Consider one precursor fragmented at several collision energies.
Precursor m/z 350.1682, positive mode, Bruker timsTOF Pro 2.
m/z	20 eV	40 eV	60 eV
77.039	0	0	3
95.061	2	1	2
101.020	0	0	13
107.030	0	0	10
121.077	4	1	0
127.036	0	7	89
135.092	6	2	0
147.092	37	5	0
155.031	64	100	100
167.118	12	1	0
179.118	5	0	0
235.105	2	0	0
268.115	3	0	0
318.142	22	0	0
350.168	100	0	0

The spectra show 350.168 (C18H22F2N3O2+) as the strongest signal at low energy, with 155.031 (C8H5F2O+) taking its place at high energy.
Precursor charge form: [M+H]+. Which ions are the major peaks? 318.142 C17H18F2N3O+, 167.118 C9H15N2O+, 155.031 C8H5F2O+, 147.092 C9H11N2+, 127.036 C7H5F2+, 107.030 C7H4F+. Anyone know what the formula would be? C18H21F2N3O2. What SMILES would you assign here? COCC1CN(C(=O)c2cc(C)c(F)cc2F)CC1c1cnn(C)c1.
